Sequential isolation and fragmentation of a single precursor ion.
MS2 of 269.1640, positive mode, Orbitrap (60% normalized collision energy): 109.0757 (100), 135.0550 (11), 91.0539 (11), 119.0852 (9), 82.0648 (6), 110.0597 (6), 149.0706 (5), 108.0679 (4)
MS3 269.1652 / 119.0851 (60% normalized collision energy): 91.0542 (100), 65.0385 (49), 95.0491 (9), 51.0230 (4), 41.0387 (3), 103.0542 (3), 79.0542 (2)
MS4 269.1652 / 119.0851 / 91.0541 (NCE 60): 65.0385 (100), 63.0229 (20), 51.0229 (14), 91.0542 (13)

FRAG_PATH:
C17H21N2O+, minus C8H10N2O gives C9H11+, minus C2H4 gives C7H7+
{"adduct": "[M+H]+", "formula": "C17H20N2O", "smiles": "Cc1ccncc1NC(=O)CC(C)(C)c1ccccc1"}
